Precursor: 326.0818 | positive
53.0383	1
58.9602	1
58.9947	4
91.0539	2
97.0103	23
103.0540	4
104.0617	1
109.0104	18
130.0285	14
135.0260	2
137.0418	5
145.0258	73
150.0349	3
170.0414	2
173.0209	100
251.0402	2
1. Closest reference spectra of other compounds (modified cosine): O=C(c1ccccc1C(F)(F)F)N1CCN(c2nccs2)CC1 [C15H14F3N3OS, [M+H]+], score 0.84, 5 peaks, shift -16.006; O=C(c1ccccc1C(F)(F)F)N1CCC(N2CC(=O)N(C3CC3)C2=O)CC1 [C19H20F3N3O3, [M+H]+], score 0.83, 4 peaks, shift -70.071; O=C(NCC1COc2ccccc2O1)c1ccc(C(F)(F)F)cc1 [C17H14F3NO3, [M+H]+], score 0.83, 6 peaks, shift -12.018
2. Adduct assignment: [M+H]+
3. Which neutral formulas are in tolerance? C14H11N7OS (-0.2 ppm), C16H14F3NOS (-0.9 ppm), C9H18ClF2NO7 (+1.7 ppm), C9H14F2N5O4P (-1.9 ppm), C12H18Cl2FN3O2 (-4.6 ppm); 34 CHNOPSFCl formulas within 5 ppm
4. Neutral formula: C16H14F3NOS
5. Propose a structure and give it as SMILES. O=C(NCC1(c2cccs2)CC1)c1ccccc1C(F)(F)F
6. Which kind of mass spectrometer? Orbitrap ID-X
7. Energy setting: NCE 60
